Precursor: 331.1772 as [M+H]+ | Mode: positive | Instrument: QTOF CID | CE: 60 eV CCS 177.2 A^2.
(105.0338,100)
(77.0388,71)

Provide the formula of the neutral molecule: C17H22N4O3
Fragmentation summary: 105.0338 C7H5O+; 77.0388 C6H5+
Substructure-indicative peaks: 105.0338 = benzoyl, 77.0388 = phenyl
What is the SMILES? Cc1noc(C(NC(=O)C(C)NC(=O)c2ccccc2)C(C)C)n1
What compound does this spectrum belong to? N-[2-methyl-1-(3-methyl-1,2,4-oxadiazol-5-yl)propyl]-2-(phenylformamido)propanamide
